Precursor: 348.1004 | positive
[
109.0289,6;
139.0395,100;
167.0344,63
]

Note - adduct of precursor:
[M+H]+
Candidate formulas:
C18H18ClNO4 (+2.0 ppm), C8H19ClFN7O3S (-3.3 ppm), C16H23ClFNS2 (-3.8 ppm), C14H16F3N3O2S (+4.6 ppm); 88 CHNOPSFCl formulas within 10 ppm
Predicted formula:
C18H18ClNO4
Main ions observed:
167.0344 C8H7O4+, 139.0395 C7H7O3+, 109.0289 C6H5O2+
Functional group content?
amide; benzene ring; aryl chloride
Identify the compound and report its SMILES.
Cc1occc(=O)c1OCC(=O)N1CC(C)(C)c2ccc(Cl)cc21
Which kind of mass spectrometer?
Bruker timsTOF Pro 2
Energy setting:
stepped 20/40/60 eV
CCS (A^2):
182.3
